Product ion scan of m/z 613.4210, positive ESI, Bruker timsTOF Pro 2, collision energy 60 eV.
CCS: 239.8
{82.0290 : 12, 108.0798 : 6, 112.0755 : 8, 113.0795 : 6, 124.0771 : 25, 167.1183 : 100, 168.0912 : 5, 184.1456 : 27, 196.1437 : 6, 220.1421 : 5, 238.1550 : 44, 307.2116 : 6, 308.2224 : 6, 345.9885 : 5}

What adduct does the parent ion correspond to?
[2M+H]+
Top-ranked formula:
C16H26N4O2
Q: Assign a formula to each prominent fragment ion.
238.1550 C12H20N3O2+, 184.1456 C9H18N3O+, 167.1183 C9H15N2O+
Structure, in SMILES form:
O=C(NCc1cnc(CCC)o1)N1CCC2(CCN(C)C2)C1
